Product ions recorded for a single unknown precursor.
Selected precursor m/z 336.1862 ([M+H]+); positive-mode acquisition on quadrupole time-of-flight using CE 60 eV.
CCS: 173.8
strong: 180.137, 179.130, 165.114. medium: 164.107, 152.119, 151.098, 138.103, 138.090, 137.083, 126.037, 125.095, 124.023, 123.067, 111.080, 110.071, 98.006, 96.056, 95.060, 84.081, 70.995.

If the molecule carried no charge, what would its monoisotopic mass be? 335.1780
PRECURSOR_FORMULA: C16H26N5OS+
What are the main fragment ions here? 179.130 C9H15N4+, 165.114 C8H13N4+, 152.119 C8H14N3+, 151.098 C7H11N4+, 138.103 C7H12N3+, 137.083 C6H9N4+, 124.023 C6H6NS+, 96.056 C4H6N3+
Q: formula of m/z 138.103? C7H12N3+
Which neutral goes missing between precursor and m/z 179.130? C7H11NOS
Which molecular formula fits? C16H25N5OS
Ring/double-bond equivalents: 7
Detected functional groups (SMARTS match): methoxy, tertiary amine, thiazole
What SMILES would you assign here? CC(C)(C)c1nnc2n1CCN(Cc1csc(C(C)OC)n1)C2
